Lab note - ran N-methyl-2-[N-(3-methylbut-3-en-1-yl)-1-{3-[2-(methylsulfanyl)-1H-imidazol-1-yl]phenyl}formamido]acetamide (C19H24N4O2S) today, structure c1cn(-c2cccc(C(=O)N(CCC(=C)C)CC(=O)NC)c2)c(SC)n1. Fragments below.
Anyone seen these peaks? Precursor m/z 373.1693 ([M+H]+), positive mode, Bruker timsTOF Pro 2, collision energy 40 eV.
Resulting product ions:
strong (>30%): 189.049 [C10H9N2S+] 190.056 [C10H10N2S+] 217.044 [C11H9N2OS+]
medium (5-30%): 156.069 [C10H8N2+] 174.026 [C9H6N2S+] 203.028 [C10H7N2OS+] 232.091 [C12H14N3S+] 246.070 [C12H12N3OS+] 314.133 [C17H20N3OS+]
weak (<5%): 130.066 162.038 172.022 [C10H6NS+] 188.041 [C10H8N2S+] 204.072 235.054 260.086 [C13H14N3OS+] 317.107 [C15H17N4O2S+] 373.171 [C19H25N4O2S+]
Collision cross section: 193.8
